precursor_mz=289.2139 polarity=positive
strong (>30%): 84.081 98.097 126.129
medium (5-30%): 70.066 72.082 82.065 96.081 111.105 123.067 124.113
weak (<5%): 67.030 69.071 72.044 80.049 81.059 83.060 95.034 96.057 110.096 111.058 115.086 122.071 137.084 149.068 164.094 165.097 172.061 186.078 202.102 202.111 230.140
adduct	[M+H]+
neutral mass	288.2062
formula	C15H24N6
precursor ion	C15H25N6+
fragments	126.129 C8H16N+, 124.113 C8H14N+, 98.097 C6H12N+, 96.081 C6H10N+, 84.081 C5H10N+
smiles	CCCN1CCC(Nc2cc(CC)nc3ncnn23)CC1
instrument	Bruker timsTOF Pro 2
collision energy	60 eV
ccs	170.5
